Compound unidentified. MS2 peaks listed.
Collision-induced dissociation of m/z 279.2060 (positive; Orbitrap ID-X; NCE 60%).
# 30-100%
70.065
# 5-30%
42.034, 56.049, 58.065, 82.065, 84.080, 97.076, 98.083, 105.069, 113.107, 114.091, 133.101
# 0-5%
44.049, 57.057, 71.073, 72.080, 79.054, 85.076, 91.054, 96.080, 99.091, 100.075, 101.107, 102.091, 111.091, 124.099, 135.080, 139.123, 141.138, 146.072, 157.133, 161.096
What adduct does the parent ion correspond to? [M+H]+. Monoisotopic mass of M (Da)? 278.1994. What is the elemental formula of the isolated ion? C16H27N2O2+. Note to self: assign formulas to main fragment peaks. 113.107 C6H13N2+, 70.065 C4H8N+, 58.065 C3H8N+. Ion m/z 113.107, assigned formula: C6H13N2+. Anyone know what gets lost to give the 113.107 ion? C10H14O2. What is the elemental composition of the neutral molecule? C16H26N2O2. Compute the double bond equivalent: 5. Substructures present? alcohol, tertiary amine, benzene ring, piperazine. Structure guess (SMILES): Cc1cccc(OCC(O)CN2CCN(C)CC2)c1C.
